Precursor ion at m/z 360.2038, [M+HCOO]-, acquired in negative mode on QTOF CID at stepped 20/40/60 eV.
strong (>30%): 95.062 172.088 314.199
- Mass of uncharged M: 315.2059
- Which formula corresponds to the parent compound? C17H25N5O
- Which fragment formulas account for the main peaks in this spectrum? 314.199 C17H24N5O-, 172.088 C10H10N3-, 95.062 C5H7N2-
- List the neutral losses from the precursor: CH2O2 (formic acid from the adduct) to 314.199
- What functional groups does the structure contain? urea; pyridine; pyrazole
- Identity: 1-{[6-(3,5-dimethyl-1H-pyrazol-1-yl)pyridin-3-yl]methyl}-3-(3-methylbutan-2-yl)urea
- Compound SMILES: Cc1cc(C)n(-c2ccc(CNC(=O)NC(C)C(C)C)cn2)n1
